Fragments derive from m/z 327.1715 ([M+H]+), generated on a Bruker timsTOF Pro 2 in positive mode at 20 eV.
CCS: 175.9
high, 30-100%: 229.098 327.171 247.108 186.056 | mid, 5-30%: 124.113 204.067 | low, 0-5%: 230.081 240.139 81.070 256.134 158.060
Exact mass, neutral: 326.1630
For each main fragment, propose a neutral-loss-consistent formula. 247.108 C13H15N2O3+; 230.081 C13H12NO3+; 229.098 C13H13N2O2+; 204.067 C11H10NO3+; 186.056 C11H8NO2+; 124.113 C8H14N+
Molecular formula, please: C19H22N2O3
Which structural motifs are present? amide; benzene ring; morpholine
Annotation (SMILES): C1N(C(=O)c2nc(C)oc2-c2ccccc2)CCOC12CCCC2
Q: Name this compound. 9-(2-methyl-5-phenyl-1,3-oxazole-4-carbonyl)-6-oxa-9-azaspiro[4.5]decane
